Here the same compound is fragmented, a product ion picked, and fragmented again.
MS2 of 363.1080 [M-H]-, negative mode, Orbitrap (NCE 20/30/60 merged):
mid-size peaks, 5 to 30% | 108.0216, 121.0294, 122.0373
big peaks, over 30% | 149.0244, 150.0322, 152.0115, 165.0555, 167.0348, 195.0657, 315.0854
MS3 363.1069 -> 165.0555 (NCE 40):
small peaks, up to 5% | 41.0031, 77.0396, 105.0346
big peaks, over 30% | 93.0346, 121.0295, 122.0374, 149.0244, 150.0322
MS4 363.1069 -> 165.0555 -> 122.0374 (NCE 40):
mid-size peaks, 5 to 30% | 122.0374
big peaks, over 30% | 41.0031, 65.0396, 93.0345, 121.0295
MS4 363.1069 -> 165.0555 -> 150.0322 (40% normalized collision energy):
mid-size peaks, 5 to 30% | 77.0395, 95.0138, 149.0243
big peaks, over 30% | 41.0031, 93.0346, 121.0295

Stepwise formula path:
C18H19O8- -(C9H10O5)-> C9H9O3- -(C2H3O)-> C7H6O2-
C18H19O8- -(C9H10O5)-> C9H9O3- -(CH3)-> C8H6O3-
1. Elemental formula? C18H20O8
2. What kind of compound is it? Benzene and substituted derivatives / Diphenylethers
3. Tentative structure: COc1cc(C(=O)O)ccc1Oc1ccc(C(O)C(O)CO)cc1OC
